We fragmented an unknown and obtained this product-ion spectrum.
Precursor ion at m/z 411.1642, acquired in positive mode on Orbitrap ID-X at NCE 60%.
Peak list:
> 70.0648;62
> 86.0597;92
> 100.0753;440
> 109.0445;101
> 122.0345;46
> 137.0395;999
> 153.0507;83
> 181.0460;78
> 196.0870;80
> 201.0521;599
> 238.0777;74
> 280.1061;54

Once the [M+H]+ adduct is accounted for, M = 411.1642 - 1.0073 = 410.1569 Da.
Elemental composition C19H21F3N4O3 (+0.8 ppm, RDBE 10), picked from 79 formulas within 5 ppm.
Annotated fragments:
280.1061 C14H13F3N3+, loss of C5H9NO3
201.0521 C10H8F3O+, loss of C9H14N4O2
196.0870 C12H10N3+, loss of C7H12F3NO3
181.0460 C10H7F2O+, loss of C9H15FN4O2
153.0507 C9H7F2+, loss of C10H15FN4O3
122.0345 C5H4N3O+, loss of C14H18F3NO2
100.0753 C5H10NO+, loss of C14H12F3N3O2; methylene-morpholinium
86.0597 C4H8NO+, loss of C15H14F3N3O2
70.0648 C4H8N+, loss of C15H14F3N3O3
Proposed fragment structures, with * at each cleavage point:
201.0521 *C(=O)c1ccccc1CCC(F)(F)F
86.0597 *N1CCOCC1
All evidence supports C19H21F3N4O3 with the connectivity O=C(Nc1ccn(CC(=O)N2CCOCC2)n1)c1ccccc1CCC(F)(F)F.
